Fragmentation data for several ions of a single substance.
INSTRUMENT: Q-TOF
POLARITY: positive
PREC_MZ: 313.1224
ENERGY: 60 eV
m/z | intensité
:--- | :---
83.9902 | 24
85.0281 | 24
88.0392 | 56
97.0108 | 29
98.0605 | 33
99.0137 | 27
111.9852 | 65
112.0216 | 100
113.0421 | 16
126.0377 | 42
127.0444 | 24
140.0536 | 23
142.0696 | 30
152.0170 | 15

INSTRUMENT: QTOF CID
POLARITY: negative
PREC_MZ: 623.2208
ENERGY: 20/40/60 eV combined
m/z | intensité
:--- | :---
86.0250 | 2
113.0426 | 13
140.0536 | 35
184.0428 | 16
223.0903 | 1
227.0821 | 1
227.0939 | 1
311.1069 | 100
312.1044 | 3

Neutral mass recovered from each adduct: 312.1151 from 313.1224 as [M+H]+, 312.1140 from 623.2208 as [2M-H]-.
Q: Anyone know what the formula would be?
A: C14H20N2O4S
Q: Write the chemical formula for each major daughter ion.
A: from the [M+H]+ precursor, 142.0696 C7H12NS+, 126.0377 C6H8NS+, 111.9852 C4H2NOS+, 98.0605 C5H8NO+, 88.0392 C3H6NO2+
Q: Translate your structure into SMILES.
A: CC(C)(C)c1ncsc1C(=O)N1CCOC(CC(=O)O)C1
